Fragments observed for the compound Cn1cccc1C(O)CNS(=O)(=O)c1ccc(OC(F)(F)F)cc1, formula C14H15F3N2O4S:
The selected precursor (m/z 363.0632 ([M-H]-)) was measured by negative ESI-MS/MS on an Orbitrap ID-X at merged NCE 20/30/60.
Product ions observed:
84.9898:1.00 239.9933:0.35 363.0614:0.30(C14H14F3N2O4S-) 224.9825:0.27 282.0040:0.07 177.0155:0.06 110.0401:0.04 176.0316:0.03
